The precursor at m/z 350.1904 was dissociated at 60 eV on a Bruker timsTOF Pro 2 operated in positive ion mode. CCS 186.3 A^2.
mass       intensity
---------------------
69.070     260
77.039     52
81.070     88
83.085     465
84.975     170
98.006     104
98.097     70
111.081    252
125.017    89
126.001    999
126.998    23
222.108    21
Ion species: [M+H]+
Theoretical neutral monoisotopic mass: 349.1824
Assign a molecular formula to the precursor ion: C18H28N3O2S+
Which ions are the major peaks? 126.001 C5H4NOS+; 125.017 C5H5N2S+; 111.081 C7H11O+; 98.097 C6H12N+; 98.006 C4H4NS+; 83.085 C6H11+; 81.070 C6H9+; 69.070 C5H9+
Write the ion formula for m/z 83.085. C6H11+
Anyone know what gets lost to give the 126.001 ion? C13H24N2O
Deduce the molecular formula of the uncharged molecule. C18H27N3O2S
Rings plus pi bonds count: 7
Substructures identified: amide
Putative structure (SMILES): Cc1nscc1C(=O)NC1CCCCN(C(=O)C2(C(C)C)CC2)C1
